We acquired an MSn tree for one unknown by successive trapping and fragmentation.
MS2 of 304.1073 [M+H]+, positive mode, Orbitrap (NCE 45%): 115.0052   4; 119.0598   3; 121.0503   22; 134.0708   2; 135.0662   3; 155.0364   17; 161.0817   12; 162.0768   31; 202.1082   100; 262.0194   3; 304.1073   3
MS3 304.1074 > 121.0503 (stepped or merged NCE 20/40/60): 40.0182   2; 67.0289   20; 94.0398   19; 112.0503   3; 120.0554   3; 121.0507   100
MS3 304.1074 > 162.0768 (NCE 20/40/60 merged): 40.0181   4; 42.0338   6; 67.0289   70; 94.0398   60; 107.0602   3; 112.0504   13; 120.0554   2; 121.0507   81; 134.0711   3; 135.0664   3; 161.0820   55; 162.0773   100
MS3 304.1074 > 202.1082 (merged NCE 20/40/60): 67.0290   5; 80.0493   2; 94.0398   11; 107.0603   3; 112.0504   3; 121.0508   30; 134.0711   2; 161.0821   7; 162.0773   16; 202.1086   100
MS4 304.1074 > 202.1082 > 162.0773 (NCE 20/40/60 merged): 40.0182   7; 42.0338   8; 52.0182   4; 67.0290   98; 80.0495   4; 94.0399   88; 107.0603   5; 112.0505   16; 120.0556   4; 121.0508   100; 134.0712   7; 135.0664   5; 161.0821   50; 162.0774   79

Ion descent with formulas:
C13H15ClN7+ -(C8H10ClN3)-> C5H5N4+
C13H15ClN7+ -(C6H7ClN2)-> C7H8N5+
C13H15ClN7+ -(C3H3ClN2)-> C10H12N5+ -(C3H4)-> C7H8N5+
Best-fit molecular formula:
C13H14ClN7
Elucidated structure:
Cc1nnc2c(N3CC(Cn4cc(Cl)cn4)C3)nccn12
